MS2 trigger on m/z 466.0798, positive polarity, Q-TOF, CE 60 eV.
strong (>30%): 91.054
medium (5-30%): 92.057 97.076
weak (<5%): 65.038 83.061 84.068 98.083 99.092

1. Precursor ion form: [M+H]+
2. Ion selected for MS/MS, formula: C20H25BrN3O3S+
3. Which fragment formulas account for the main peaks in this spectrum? 99.092 C5H11N2+, 97.076 C5H9N2+, 91.054 C7H7+
4. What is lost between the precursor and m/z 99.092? C15H14BrNO3S
5. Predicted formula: C20H24BrN3O3S
6. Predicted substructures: amide, tertiary amine, sulfonamide, benzene ring, piperazine, aryl bromide
7. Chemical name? N-(4-bromo-2-methylphenyl)-2-(4-phenylmethanesulfonylpiperazin-1-yl)acetamide
8. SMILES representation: Cc1cc(Br)ccc1NC(=O)CN1CCN(S(=O)(=O)Cc2ccccc2)CC1
